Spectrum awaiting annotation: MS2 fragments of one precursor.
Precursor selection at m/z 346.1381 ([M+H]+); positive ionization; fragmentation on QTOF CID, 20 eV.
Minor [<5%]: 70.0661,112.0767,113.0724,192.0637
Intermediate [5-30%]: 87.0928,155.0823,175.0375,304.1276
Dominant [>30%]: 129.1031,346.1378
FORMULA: C15H18F3N3O3
SMILES: CC(=O)N1CCC(NC(=O)NCc2cccc(OC(F)(F)F)c2)C1
